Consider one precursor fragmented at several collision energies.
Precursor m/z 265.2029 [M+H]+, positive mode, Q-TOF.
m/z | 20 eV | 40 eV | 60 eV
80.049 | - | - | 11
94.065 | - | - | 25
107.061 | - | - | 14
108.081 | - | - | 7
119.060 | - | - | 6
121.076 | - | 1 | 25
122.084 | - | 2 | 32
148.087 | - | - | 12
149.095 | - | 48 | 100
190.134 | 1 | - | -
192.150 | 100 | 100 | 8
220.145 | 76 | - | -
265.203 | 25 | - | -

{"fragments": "220.145 C12H18N3O+, 192.150 C11H18N3+, 148.087 C8H10N3+, 122.084 C7H10N2+, 121.076 C7H9N2+, 107.061 C6H7N2+", "formula": "C14H24N4O", "smiles": "CCNC(=O)CNc1nc(C)c(CC(C)C)c(C)n1"}
